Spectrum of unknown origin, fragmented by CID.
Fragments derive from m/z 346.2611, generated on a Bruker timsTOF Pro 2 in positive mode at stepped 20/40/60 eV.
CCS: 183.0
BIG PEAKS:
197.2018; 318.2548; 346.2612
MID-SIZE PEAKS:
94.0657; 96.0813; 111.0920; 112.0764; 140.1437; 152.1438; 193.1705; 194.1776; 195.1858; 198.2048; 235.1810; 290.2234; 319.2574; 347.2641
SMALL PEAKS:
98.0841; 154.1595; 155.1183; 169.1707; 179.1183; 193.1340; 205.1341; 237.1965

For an [M+H]+ ion, the uncharged species has mass 346.2611 - 1.0073 = 345.2538 Da.
Neutral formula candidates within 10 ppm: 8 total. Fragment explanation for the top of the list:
C16H32FN5O2 -0.5 ppm, 57%
C17H36N3O2P -2.0 ppm, 57%
C19H31N5O +2.8 ppm, 86%
Top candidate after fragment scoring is C19H31N5O at +2.8 ppm with RDBE 7.
Interpretation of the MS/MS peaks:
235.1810 C14H23N2O+, loss of C5H9N3
197.2018 C12H25N2+, loss of C7H7N3O
195.1858 C12H23N2+, loss of C7H9N3O
152.1438 C10H18N+, loss of C9H14N4O
94.0657 C6H8N+, loss of C13H24N4O
Rough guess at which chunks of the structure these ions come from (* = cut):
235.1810 *CC(=O)N1CCCN(CC2CCCCC2)CC1
197.2018 *N1CCCN(CC2CCCCC2)CC1
195.1858 *N1CCCN(CC2CCCCC2)CC1
Hence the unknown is O=C(Cn1cc(C2CC2)nn1)N1CCCN(CC2CCCCC2)CC1, corresponding to C19H31N5O.
